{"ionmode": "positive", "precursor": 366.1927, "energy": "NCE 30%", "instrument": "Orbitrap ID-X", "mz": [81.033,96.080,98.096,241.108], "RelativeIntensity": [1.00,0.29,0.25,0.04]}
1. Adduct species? [M+H]+
2. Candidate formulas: C20H23N5O2 (+0.7 ppm), C12H24F5N5O2 (+1.1 ppm), C17H32FNO2S2 (-1.2 ppm), C12H27N7O4S (+2.5 ppm); 23 CHNOPSFCl formulas within 5 ppm
3. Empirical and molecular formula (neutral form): C20H23N5O2
4. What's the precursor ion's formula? C20H24N5O2+
5. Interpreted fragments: 241.108 C13H13N4O+, 98.096 C6H12N+, 96.080 C6H10N+, 81.033 C5H5O+
6. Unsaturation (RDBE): 12
7. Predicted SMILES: CN1CCC(N(Cc2ccco2)C(=O)c2cccc(-n3cccn3)n2)CC1
